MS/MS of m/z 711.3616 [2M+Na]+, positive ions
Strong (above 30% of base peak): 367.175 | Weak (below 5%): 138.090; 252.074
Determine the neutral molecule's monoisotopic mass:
344.1848
Predicted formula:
C18H24N4O3
Putative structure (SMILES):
COc1ccc(Cn2ccc(NC(=O)N3CC(O)C(C)(C)C3)n2)cc1
What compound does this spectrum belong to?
4-hydroxy-N-{1-[(4-methoxyphenyl)methyl]-1H-pyrazol-3-yl}-3,3-dimethylpyrrolidine-1-carboxamide
Instrument:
Bruker timsTOF Pro 2
Energy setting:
20/40/60 eV combined
Collision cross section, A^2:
265.4
